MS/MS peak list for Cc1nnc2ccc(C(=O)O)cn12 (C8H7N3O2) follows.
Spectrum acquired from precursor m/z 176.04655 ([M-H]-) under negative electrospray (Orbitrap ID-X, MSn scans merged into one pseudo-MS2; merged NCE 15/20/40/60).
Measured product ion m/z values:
Tall (above 30% of base peak)	50.00336	91.02994	132.05633 [C7H6N3-]
Medium (5-30%)	40.01903	88.01907	89.02691	92.03784	103.03002 [C6H3N2-]	176.04617 [C8H6N3O2-]
Short (below 5%)	41.01426	63.01123	63.02376
